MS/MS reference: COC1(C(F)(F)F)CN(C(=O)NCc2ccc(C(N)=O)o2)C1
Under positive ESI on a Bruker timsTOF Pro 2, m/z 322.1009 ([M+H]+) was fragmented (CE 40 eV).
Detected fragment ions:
**intense (>30%)** 124.0384 156.0638
**moderate (5-30%)** 79.0189 95.0134 96.0449 104.0313 112.0403 122.0249 150.0193 182.0436
**faint (<5%)** 78.0344 107.0308 154.0485 181.0587
Collision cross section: 168.1
